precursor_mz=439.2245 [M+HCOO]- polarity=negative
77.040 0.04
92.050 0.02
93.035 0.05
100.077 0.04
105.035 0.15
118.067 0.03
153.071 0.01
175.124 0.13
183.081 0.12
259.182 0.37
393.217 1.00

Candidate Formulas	C17H36ClN4O2P (-0.4 ppm), C24H30N2O3 (+1.7 ppm), C17H35FN4OS2 (+6.8 ppm); 54 CHNOPSFCl formulas within 10 ppm
Formula	C24H30N2O3
Precursor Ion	C25H31N2O5-
Fragments	393.217 C24H29N2O3-, 259.182 C16H23N2O-, 183.081 C13H11O-, 175.124 C11H15N2-, 105.035 C7H5O-, 100.077 C5H10NO-, 93.035 C6H5O-, 77.040 C6H5-
Neutral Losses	CH2O2 (formic acid from the adduct) to 393.217
Smiles	CC(C)CC(=O)N1CCC(NC(=O)C(Oc2ccccc2)c2ccccc2)CC1
Instrument	Bruker timsTOF Pro 2
Collision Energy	stepped 20/40/60 eV
Ccs	214.7
